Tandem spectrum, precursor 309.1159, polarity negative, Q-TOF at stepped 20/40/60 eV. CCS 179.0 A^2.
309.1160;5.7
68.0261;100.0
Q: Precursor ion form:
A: [M-H]-
Q: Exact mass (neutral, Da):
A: 310.1230
Q: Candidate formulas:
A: C17H15FN4O (+0.6 ppm), C17H23FS2 (+2.1 ppm), C6H18ClF3N8O (-4.0 ppm), C10H12F2N10 (+5.6 ppm), C13H21ClF2N2O2 (-9.0 ppm); 38 CHNOPSFCl formulas within 10 ppm
Q: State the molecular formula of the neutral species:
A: C17H15FN4O
Q: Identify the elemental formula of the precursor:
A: C17H14FN4O-
Q: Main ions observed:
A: 68.0261 C2H2N3-
Q: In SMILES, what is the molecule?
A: O=C(Cc1cccc(F)c1)Nc1ccc(Cn2cncn2)cc1
